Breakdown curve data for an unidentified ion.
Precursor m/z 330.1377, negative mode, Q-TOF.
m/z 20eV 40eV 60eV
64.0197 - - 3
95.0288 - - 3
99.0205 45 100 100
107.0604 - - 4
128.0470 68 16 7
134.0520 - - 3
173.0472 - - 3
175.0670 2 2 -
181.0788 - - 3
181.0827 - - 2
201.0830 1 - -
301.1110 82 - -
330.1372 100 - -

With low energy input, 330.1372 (C16H17FN5O2-) is the prominent product ion; with high energy input, 99.0205 (C3H3N2O2-) is.
1. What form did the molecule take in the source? [M-H]-
2. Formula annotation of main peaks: 301.1110 C15H14FN4O2-; 128.0470 C4H6N3O2-; 99.0205 C3H3N2O2-
3. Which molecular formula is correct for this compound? C16H18FN5O2
4. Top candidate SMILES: Cc1c(C(C)NC(=O)C2CNC(=O)N2)cnn1-c1ccc(F)cc1
5. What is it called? N-{1-[1-(4-fluorophenyl)-5-methyl-1H-pyrazol-4-yl]ethyl}-2-oxoimidazolidine-4-carboxamide
